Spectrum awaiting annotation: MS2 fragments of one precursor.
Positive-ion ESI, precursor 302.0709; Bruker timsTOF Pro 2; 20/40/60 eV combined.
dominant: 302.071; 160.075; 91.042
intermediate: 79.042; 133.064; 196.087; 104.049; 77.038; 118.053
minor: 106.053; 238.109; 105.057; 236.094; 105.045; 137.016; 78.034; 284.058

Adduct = [M+H]+
Formula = C13H11N5O2S
Smiles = O=S(=O)(Nc1ncn(-c2ccccc2)n1)c1cccnc1
